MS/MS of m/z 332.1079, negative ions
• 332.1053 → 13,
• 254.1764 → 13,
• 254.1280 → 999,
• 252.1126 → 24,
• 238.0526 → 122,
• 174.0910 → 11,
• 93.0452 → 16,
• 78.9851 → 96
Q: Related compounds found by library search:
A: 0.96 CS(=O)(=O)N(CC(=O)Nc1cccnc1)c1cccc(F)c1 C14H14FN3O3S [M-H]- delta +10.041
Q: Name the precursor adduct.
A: [M-H]-
Q: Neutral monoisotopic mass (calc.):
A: 333.1147
Q: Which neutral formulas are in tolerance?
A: C16H16F5NO (-0.1 ppm), C16H19N3O3S (+1.4 ppm), C10H25Cl2N5OS (-1.5 ppm), C13H20FN3O4S (-2.0 ppm), C11H26Cl2N3O2P (+3.6 ppm); 34 CHNOPSFCl formulas within 5 ppm
Q: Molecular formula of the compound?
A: C16H19N3O3S
Q: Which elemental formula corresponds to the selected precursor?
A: C16H18N3O3S-
Q: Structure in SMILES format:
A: c1cncc(NC(=O)CN(c2cc(C)ccc2C)S(C)(=O)=O)c1
Q: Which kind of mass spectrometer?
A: Orbitrap ID-X
Q: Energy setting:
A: NCE 20
